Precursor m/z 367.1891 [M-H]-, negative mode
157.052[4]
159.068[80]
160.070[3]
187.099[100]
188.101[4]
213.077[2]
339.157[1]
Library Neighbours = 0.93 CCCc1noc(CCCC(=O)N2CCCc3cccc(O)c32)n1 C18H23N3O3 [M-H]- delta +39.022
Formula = C19H24N6O2
Smiles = CCCc1noc(CCCC(=O)Nc2ccc3nnc(C4CCC4)n3c2)n1
Instrument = Bruker timsTOF Pro 2
Collision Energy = 40 eV
Ccs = 204.7
